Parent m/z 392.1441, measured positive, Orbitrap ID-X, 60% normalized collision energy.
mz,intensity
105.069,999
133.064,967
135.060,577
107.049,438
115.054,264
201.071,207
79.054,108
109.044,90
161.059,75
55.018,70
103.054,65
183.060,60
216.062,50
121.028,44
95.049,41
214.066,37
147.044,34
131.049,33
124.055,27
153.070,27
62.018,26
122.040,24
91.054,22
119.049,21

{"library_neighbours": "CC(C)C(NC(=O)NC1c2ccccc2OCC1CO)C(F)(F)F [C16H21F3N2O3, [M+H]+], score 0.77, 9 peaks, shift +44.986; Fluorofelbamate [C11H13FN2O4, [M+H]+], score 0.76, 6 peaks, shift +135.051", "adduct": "[M+H-H2O]+", "formula": "C24H21F2NO3", "fragments": "135.060 C9H8F+, 133.064 C9H9O+, 105.069 C8H9+", "rdbe": "14", "smiles": "O=C1C(CCC(O)c2ccc(F)cc2)C(c2ccc(O)cc2)N1c1ccc(F)cc1", "name": "1-(4-Fluorophenyl)-3-(3-(4-fluorophenyl)-3-hydroxypropyl)-4-(4-hydroxyphenyl)azetidin-2-one"}
